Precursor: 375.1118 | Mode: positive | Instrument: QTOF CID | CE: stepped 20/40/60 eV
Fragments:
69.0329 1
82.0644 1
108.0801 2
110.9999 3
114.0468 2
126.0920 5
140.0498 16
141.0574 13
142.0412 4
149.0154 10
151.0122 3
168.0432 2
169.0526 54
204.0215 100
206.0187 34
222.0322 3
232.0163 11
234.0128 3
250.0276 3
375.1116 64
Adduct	[M+H]+
Formula	C19H19ClN2O4
Smiles	O=C(c1cc(Oc2ccccc2Cl)ccn1)N(C1CC1)C1COCC1O
